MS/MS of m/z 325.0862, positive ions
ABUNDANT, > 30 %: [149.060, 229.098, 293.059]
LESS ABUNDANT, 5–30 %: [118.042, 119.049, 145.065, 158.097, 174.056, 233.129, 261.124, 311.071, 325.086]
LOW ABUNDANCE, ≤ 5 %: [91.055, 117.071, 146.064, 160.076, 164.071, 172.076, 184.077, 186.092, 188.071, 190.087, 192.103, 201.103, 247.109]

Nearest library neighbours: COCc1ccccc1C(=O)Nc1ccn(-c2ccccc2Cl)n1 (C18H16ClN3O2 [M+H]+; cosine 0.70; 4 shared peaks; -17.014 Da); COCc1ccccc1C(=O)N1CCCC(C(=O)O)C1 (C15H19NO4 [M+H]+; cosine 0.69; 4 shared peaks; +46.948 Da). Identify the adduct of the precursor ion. [M+H]+. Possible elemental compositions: C14H14ClFN4O2 (0.0 ppm), C14H16N2O5S (+2.9 ppm), C10H16N2O10 (-4.8 ppm), C9H17ClN6O3S (+5.5 ppm), C7H16F4N6S2 (-7.6 ppm); 87 CHNOPSFCl formulas within 10 ppm. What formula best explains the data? C14H16N2O5S. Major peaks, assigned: 311.071 C13H15N2O5S+, 293.059 C13H13N2O4S+, 149.060 C9H9O2+, 119.049 C8H7O+, 118.042 C8H6O+. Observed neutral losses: CH4O (methanol) to 293.059. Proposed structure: COC(=O)c1cccc(CS(=O)(=O)Nc2onc(C)c2C)c1. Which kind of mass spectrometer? Bruker timsTOF Pro 2. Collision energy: 20 eV. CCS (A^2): 163.9.
